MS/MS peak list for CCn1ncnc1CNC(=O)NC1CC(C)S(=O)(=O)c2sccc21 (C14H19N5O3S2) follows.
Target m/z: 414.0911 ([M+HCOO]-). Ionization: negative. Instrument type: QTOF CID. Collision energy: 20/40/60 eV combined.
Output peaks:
mid (5 to 30%): 82.9959; 151.0626; 152.0539; 304.1233
high (over 30%): 368.0856
